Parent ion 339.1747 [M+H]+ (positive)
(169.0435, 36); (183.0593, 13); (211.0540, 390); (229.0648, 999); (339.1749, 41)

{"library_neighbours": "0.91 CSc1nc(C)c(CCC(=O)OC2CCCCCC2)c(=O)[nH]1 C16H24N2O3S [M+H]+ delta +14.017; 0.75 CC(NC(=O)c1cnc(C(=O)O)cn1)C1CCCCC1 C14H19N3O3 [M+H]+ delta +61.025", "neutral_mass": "338.1664", "formula": "C17H26N2O3S", "smiles": "CSc1nc(C)c(CCC(=O)OC2CCCCCCC2)c(=O)[nH]1", "instrument": "Bruker timsTOF Pro 2", "collision_energy": "20 eV", "ccs": "189.7"}
